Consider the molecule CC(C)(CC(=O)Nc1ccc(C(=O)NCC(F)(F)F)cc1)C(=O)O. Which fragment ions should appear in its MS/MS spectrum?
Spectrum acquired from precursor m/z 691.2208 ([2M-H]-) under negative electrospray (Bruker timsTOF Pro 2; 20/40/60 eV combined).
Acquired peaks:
    127.040 (6%) [C6H7O3-]
    197.054 (6%)
    217.060 (86%) [C9H8F3N2O-]
    345.107 (100%) [C15H16F3N2O4-]
Collision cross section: 240.5
